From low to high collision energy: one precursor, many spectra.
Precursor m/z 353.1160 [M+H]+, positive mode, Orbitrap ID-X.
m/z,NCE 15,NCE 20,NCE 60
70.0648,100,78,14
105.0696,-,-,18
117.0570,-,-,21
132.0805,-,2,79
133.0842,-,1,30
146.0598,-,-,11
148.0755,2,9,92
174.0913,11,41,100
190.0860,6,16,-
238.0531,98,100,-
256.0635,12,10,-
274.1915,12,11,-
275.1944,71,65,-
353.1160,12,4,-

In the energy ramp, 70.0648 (C4H8N+) starts as the base peak and 174.0913 (C11H12NO+) ends as it.
fragments: 256.0635 C11H14NO4S+; 238.0531 C11H12NO3S+; 174.0913 C11H12NO+; 148.0755 C9H10NO+; 146.0598 C9H8NO+; 132.0805 C9H10N+; 117.0570 C8H7N+; 105.0696 C8H9+
formula: C16H20N2O5S
smiles: C=CCN(CC(=O)O)S(=O)(=O)c1ccc2c(c1)CCCN2C(C)=O
